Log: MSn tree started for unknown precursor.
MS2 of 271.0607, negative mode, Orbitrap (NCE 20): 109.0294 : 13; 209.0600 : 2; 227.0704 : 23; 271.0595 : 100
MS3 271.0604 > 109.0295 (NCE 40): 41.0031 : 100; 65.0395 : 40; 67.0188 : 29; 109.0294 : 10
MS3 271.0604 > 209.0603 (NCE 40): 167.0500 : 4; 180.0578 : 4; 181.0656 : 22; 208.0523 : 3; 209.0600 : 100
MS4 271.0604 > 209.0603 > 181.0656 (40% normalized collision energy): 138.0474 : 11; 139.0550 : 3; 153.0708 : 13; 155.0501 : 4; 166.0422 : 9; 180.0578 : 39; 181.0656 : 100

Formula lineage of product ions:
C15H11O5- -(C9H6O3)-> C6H5O2-
C15H11O5- -(CH2O3)-> C14H9O2- -(CO)-> C13H9O-
Note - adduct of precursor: [M-H]-. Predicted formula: C15H12O5. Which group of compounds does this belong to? Benzofuranones. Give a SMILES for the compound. Cc1cc(O)c2c(c1)C(=O)OC2c1c(O)cccc1O.
